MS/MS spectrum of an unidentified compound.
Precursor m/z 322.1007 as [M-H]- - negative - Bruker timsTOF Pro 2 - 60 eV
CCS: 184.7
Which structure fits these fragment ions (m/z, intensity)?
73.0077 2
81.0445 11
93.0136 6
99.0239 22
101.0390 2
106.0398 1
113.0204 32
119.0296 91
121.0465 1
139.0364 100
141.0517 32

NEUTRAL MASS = 323.1081
PRECURSOR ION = C15H14F2N3O3-
FRAGMENTS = 141.0517 C8H7F2-; 139.0364 C8H5F2-; 119.0296 C8H4F-; 113.0204 C6H3F2-; 99.0239 C8H3-
FORMULA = C15H15F2N3O3
RDBE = 9
GROUPS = carboxylic acid, amide, benzene ring, pyrazole, aryl fluoride
SMILES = CC(CNC(=O)c1c(C(=O)O)cnn1C)c1cc(F)cc(F)c1
